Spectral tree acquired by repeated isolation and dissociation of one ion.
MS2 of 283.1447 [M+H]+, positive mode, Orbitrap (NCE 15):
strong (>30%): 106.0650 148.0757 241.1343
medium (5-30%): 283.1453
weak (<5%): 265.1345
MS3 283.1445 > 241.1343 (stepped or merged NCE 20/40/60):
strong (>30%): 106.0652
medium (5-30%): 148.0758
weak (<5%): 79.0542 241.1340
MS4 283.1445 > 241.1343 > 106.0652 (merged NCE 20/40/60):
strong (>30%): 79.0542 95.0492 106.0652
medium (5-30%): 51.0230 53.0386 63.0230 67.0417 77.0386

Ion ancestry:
C17H19N2O2+ -(C2H2O)-> C15H17N2O+ -(C8H9NO)-> C7H8N+
{"formula": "C17H18N2O2", "class": "Benzene and substituted derivatives / Diphenylmethanes", "name": "4',4''-Methylenebis(acetanilide)", "smiles": "CC(=O)Nc1ccc(Cc2ccc(NC(C)=O)cc2)cc1"}
